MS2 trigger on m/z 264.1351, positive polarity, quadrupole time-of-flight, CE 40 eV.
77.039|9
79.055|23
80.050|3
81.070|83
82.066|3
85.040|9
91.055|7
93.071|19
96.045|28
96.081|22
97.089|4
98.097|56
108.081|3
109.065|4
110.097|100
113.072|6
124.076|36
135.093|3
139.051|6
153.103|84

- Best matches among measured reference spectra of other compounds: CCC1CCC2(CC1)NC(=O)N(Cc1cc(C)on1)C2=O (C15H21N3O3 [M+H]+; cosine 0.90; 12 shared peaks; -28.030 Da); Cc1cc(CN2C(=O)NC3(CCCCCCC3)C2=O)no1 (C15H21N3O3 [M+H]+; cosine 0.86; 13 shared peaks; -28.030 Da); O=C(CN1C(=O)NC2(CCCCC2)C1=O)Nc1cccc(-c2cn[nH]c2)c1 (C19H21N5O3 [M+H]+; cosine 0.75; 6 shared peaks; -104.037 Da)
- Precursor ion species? [M+H]+
- How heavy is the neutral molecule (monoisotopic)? 263.1270
- Which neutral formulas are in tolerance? C11H22NO4P (-3.1 ppm), C13H17N3O3 (+3.2 ppm), C12H22ClNO3 (-3.8 ppm), C13H20ClF2N (+9.8 ppm); 12 CHNOPSFCl formulas within 10 ppm
- Formula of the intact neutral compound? C13H17N3O3
- Write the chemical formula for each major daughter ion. 153.103 C8H13N2O+; 124.076 C7H10NO+; 110.097 C7H12N+; 98.097 C6H12N+; 96.081 C6H10N+; 96.045 C5H6NO+; 81.070 C6H9+; 79.055 C6H7+
- Count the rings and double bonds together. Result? 7
- What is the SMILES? Cc1cc(CN2C(=O)NC3(CCCCC3)C2=O)no1
